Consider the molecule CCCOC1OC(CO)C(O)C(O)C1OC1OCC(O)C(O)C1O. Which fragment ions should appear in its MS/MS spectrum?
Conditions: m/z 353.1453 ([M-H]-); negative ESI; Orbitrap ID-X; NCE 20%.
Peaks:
71.0138; 3% = C3H3O2-
101.0244; 5% = C4H5O3-
113.0245; 3% = C5H5O3-
161.0455; 9% = C6H9O5-
221.1023; 100% = C9H17O6-
353.1429; 24%
